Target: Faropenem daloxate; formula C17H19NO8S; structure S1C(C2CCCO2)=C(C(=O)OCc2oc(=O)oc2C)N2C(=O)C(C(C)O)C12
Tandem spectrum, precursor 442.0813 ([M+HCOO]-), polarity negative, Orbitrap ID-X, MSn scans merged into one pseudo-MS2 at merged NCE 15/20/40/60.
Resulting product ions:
30-100% at m/z 44.998 [CHO2-], 152.017 [C7H6NOS-], 196.043 [C9H10NO2S-], 352.048 [C15H14NO7S-].
5-30% at m/z 65.998 [C3NO-], 108.009, 126.001 [C5H4NOS-], 141.025 [C6H7NOS-], 151.981, 153.996, 166.033 [C8H8NOS-], 180.066, 222.022 [C10H8NO3S-], 240.033 [C10H10NO4S-], 240.069 [C11H14NO3S-], 266.048 [C12H12NO4S-].
